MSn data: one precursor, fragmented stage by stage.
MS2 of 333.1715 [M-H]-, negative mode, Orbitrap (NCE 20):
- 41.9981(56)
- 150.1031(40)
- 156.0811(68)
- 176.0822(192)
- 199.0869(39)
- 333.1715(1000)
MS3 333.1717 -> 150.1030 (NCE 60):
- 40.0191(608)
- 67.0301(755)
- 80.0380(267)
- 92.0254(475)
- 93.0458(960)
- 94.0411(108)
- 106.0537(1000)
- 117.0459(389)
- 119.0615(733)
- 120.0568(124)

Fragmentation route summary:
C20H21N4O- -(C12H9NO)-> C8H12N3-
- Molecular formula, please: C20H22N4O
- SMILES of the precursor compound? c1(C2CCCCN2C(=O)c2ccc(Cc3ccccc3)[nH]2)ncc[nH]1
